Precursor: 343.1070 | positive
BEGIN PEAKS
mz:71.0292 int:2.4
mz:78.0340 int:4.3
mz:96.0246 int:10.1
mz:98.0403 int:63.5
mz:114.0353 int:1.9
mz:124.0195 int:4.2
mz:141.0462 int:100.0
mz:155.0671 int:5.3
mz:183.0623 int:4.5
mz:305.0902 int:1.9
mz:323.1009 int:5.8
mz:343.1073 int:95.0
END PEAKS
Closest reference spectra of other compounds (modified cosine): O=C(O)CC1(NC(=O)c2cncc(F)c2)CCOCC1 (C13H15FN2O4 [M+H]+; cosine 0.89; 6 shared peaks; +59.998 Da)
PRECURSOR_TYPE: [M+H]+
What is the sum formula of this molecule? C16H14F4N2O2
SMILES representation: CC(CO)(NC(=O)c1cncc(F)c1)c1cccc(C(F)(F)F)c1
MS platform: Bruker timsTOF Pro 2
CE: stepped 20/40/60 eV
Collision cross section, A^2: 181.1
